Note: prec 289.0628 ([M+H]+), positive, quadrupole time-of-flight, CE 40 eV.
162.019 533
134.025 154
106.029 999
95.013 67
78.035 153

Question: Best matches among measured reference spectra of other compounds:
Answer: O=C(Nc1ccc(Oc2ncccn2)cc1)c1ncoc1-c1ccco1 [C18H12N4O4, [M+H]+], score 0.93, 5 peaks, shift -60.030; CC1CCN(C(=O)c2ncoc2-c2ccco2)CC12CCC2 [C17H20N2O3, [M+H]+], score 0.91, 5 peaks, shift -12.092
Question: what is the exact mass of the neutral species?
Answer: 288.0546
Question: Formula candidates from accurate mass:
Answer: C14H9FN2O4 (+3.1 ppm), C10H14ClN4O2P (+4.3 ppm), C10H8N8OS (+4.7 ppm), C14H9F5O (-6.4 ppm), C9H18ClFN2OS2 (+7.7 ppm); 54 CHNOPSFCl formulas within 10 ppm
Question: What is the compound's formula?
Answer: C14H9FN2O4
Question: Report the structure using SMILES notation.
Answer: c1(-c2ocnc2C(=O)Nc2cc(F)ccc2O)ccco1
